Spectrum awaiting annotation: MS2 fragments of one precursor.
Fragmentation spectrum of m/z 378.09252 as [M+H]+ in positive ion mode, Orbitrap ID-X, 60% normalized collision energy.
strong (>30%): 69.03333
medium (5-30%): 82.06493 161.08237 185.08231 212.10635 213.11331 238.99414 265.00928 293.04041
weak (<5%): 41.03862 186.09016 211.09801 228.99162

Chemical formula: C16H20BrN5O. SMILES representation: NC1CCCN(c2c(Br)cnc3[nH]cc(NC(=O)C4CC4)c23)C1.
